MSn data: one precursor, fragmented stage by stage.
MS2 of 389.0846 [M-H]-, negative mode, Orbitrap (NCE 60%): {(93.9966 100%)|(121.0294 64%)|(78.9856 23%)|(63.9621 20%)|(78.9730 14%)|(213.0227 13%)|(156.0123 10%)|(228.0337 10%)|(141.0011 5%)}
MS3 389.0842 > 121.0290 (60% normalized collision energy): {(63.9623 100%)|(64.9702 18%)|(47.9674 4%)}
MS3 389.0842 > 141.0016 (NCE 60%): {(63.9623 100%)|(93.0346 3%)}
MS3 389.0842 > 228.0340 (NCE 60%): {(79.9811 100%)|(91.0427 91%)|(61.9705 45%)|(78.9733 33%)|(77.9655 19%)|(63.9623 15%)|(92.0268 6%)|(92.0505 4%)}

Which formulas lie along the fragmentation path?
C15H21N2O6S2- -(C8H16N2O4S2)-> C7H5O2-
C15H21N2O6S2- -(C9H16N2O4S)-> C6H5O2S-
C15H21N2O6S2- -(C6H11NO2S)-> C9H10NO4S-
What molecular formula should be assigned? C15H22N2O6S2. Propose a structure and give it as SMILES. CCOC(=O)c1cccc(S(=O)(=O)N2CCCC(NS(C)(=O)=O)C2)c1.
